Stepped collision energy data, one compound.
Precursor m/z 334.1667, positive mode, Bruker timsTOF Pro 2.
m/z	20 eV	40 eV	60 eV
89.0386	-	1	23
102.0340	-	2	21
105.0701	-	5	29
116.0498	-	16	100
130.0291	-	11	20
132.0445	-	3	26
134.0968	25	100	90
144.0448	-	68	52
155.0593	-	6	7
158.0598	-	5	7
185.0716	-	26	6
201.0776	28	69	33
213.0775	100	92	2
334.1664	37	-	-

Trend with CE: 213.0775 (C11H9N4O+) dominant early, 116.0498 (C8H6N+) dominant late.
What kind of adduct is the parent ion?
[M+H]+
Peak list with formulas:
213.0775 C11H9N4O+; 201.0776 C10H9N4O+; 134.0968 C9H12N+; 116.0498 C8H6N+; 105.0701 C8H9+; 102.0340 C7H4N+; 89.0386 C7H5+
Neutral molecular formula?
C19H19N5O
Top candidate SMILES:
Cc1cccc(NCc2nnc3n(C)c(=O)c4ccccc4n23)c1C
